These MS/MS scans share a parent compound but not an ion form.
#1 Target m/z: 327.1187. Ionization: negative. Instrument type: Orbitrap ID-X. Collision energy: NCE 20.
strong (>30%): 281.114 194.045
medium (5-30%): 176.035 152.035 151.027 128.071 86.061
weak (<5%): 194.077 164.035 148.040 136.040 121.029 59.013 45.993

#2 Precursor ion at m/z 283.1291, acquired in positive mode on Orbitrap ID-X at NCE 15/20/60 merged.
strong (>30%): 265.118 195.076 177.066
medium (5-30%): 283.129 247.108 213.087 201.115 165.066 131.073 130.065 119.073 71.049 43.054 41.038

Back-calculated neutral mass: 282.1205 from 327.1187 as [M+HCOO]-; 282.1218 from 283.1291 as [M+H]+.
Formula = C13H18N2O5
Fragments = from the [M+HCOO]- precursor, 281.114 C13H17N2O5-; 194.045 C9H8NO4-; 176.035 C9H6NO3-; 152.035 C7H6NO3-; 151.027 C7H5NO3-
Class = Benzenoids > Benzene and substituted derivatives
Name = Corynecin III
Smiles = CC(C)C(=O)NC(CO)C(O)c1ccc([N+](=O)[O-])cc1
